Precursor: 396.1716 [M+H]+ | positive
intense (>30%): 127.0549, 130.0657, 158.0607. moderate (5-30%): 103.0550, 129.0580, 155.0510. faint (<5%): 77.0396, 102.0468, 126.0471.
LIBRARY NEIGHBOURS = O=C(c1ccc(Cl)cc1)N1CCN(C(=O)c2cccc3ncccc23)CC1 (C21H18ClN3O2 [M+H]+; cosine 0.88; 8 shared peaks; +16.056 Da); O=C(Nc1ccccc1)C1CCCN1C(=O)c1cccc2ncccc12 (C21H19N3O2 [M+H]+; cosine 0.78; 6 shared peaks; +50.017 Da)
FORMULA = C25H21N3O2
FRAGMENTS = 158.0607 C10H8NO+; 155.0510 C11H7O+; 130.0657 C9H8N+; 129.0580 C9H7N+; 127.0549 C10H7+; 77.0396 C6H5+
DIAGNOSTIC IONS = 77.0396 = phenyl
RDBE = 17
SMILES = O=C(c1cccc2ccccc12)N1CCN(C(=O)c2cccc3ncccc23)CC1
NAME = 5-[4-(naphthalene-1-carbonyl)piperazine-1-carbonyl]quinoline
INSTRUMENT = Bruker timsTOF Pro 2
COLLISION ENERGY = 60 eV
CCS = 197.4
